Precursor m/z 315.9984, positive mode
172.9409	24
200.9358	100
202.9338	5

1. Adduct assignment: [M+H]+
2. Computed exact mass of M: 314.9906
3. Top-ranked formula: C12H11BrFNO3
4. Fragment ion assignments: 200.9358 C7H3BrFO+, 172.9409 C6H3BrF+
5. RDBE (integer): 7
6. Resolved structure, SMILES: N(C(=O)c1cc(F)ccc1Br)C1(C(=O)O)CCC1
7. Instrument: Bruker timsTOF Pro 2
8. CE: 40 eV
9. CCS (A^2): 154.0
